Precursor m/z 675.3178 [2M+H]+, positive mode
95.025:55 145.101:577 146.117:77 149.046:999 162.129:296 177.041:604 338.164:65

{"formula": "C18H19N5O2", "precursor_ion": "C36H39N10O4+", "fragments": "177.041 C7H5N4O2+; 149.046 C6H5N4O+; 145.101 C11H13+", "smiles": "n12cnn(CC(=O)N3CCCC3c3ccccc3C)c(=O)c1ccn2", "instrument": "Bruker timsTOF Pro 2", "collision_energy": "60 eV", "ccs": "239.9"}
